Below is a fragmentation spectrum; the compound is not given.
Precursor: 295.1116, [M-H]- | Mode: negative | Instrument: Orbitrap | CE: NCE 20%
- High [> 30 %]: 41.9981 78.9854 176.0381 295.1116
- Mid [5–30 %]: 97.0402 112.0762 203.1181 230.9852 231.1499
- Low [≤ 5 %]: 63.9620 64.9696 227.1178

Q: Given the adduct [M-H]-, what is the neutral mass? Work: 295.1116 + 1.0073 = 296.1189 Da.
We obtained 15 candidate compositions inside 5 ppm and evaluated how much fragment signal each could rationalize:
C9H21ClN6OS +0.9 ppm, 40%
C8H21N6O2PS +1.5 ppm, 71%
C14H20N2O3S -2.0 ppm, 97%
C12H14F2N6O -2.8 ppm, 55%
Record: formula C14H20N2O3S; mass accuracy -2.0 ppm; RDBE 6; chosen by fragment support.
Explained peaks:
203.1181 C12H15N2O-, loss of C2H4O2S
176.0381 C6H10NO3S-, loss of C8H9N
97.0402 C4H5N2O-, loss of C10H14O2S
78.9854 CH3O2S-, loss of C13H16N2O
41.9981 CNO-, loss of C13H19NO2S; cyanate
Putative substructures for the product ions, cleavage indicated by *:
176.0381 *C1(C(N)=O)CCS(=O)(=O)CC1
The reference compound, Cc1cccc(CNC2(C(N)=O)CCS(=O)(=O)CC2)c1, has the formula C14H20N2O3S.
